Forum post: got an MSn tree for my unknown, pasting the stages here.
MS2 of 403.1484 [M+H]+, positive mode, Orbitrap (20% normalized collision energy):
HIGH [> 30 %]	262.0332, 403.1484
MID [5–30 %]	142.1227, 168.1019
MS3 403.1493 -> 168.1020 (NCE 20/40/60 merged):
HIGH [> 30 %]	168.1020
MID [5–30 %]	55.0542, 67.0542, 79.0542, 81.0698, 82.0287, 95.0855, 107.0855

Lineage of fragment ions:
C21H24FN2O3S+ -(C12H10FNOS)-> C9H14NO2+
Q: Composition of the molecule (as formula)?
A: C21H23FN2O3S
Q: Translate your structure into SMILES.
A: c1c(NC(=O)c2cccc(F)c2)sc(C(=O)N2CC(C3CCOCC3)C2)c1C
